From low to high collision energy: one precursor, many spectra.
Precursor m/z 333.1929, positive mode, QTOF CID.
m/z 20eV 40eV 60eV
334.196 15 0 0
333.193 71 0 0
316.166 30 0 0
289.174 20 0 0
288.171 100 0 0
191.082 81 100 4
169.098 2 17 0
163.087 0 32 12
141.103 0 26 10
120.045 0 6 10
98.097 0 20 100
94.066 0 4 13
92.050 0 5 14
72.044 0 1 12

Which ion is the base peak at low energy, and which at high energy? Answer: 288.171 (C16H22N3O2+) and 98.097 (C6H12N+), respectively.
adduct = [M+H]+
formula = C17H24N4O3
smiles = Cc1nc(C(=O)N(C)C)ccc1C(=O)N1CCC(C)CC1C(N)=O
